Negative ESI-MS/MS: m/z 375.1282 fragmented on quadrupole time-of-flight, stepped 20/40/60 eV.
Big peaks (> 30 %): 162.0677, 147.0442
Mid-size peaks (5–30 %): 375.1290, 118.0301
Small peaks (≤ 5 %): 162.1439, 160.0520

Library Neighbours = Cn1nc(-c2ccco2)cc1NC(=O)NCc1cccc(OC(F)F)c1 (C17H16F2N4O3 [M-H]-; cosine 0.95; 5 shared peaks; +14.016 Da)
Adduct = [M-H]-
Neutral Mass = 376.1347
Formula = C18H18F2N4O3
Groups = urea, benzene ring, furan, pyrazole
Name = 1-{[3-(2,2-difluoroethoxy)phenyl]methyl}-3-[3-(furan-2-yl)-1-methyl-1H-pyrazol-5-yl]urea
Smiles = c1ccc(-c2cc(NC(=O)NCc3cccc(OCC(F)F)c3)n(C)n2)o1
